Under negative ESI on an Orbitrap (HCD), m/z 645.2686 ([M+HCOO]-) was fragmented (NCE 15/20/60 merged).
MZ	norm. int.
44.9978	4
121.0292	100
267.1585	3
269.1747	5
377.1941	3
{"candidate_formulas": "C23H45ClN6O8S (-0.7 ppm), C27H42ClF5N4OS (+2.7 ppm), C19H38ClF5N10O4 (+3.0 ppm), C36H40O8 (-3.2 ppm); 283 CHNOPSFCl formulas within 5 ppm", "formula": "C36H40O8", "fragments": "121.0292 C7H5O2-; 44.9978 CHO2-", "groups": "ester, ketone, benzene ring", "smiles": "CC(=O)OC12CC(C)C(OC(=O)c3ccccc3)C1C=C(C)C(OC(=O)c1ccccc1)CC(=O)C(C)(C)C=CC(C)C2=O"}
